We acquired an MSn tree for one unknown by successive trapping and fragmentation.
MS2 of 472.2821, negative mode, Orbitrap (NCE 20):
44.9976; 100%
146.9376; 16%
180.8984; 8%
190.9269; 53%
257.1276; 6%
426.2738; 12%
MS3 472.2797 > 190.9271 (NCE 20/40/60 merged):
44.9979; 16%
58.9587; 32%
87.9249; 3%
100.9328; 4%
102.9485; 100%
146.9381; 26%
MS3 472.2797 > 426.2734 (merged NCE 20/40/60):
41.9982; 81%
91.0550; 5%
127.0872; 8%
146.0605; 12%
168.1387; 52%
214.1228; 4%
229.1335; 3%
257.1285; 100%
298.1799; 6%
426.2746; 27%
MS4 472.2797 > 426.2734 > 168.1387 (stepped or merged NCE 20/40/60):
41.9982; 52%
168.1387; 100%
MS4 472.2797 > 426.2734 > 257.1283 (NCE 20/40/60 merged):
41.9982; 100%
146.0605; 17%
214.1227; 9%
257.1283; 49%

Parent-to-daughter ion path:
C26H38N3O5- -(CH2O2)-> C25H36N3O3- -(C15H18N2O2)-> C10H18NO-
C26H38N3O5- -(CH2O2)-> C25H36N3O3- -(C10H19NO)-> C15H17N2O2-
adduct	[M+HCOO]-
formula	C25H37N3O3
class	Carboxylic acids and derivatives
smiles	CC(C)C1CCC(C(=O)NC(Cc2ccccc2)C(=O)N2CCC(C(N)=O)CC2)CC1
